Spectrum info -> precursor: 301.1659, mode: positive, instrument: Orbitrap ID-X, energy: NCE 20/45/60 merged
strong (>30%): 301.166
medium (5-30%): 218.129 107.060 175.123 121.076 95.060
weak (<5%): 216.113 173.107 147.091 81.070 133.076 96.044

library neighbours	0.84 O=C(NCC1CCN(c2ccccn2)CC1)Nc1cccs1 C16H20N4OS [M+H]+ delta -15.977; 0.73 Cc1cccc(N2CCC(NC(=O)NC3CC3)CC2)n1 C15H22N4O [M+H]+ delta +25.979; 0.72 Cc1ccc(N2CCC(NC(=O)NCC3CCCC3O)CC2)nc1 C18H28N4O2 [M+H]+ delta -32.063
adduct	[M+H]+
candidate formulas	C16H20N4O2 (0.0 ppm), C12H25FO7 (+0.6 ppm), C13H21FN4O3 (-3.8 ppm), C11H20F4N4O (+4.3 ppm); 13 CHNOPSFCl formulas within 5 ppm
formula	C16H20N4O2
fragments	218.129 C12H16N3O+, 175.123 C11H15N2+, 121.076 C7H9N2+, 107.060 C6H7N2+, 95.060 C5H7N2+
smiles	Cc1cc(C(=O)NCC2CCN(c3ccccn3)CC2)no1
